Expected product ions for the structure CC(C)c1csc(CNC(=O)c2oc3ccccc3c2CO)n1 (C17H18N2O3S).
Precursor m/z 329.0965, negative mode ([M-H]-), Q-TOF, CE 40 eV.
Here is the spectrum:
# over 30%
117.0342 [C8H5O-]
# 5 to 30%
111.0144,126.0378 [C6H8NS-]
